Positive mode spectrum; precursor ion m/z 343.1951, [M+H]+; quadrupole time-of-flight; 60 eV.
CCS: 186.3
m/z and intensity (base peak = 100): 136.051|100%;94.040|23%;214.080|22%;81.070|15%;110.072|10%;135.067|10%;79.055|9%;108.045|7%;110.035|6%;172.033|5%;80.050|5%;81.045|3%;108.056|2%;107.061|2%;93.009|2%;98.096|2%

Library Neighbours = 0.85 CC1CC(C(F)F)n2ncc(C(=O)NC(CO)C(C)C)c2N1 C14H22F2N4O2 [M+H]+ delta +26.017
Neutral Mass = 342.1867
Formula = C16H24F2N4O2
Fragments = 214.080 C9H10F2N3O+; 136.051 C6H6N3O+; 110.072 C5H8N3+; 94.040 C4H4N3+; 81.070 C6H9+
Groups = amide; methoxy; pyrazole
Smiles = COC1CCC(NC(=O)c2cnn3c2NC(C)CC3C(F)F)CC1
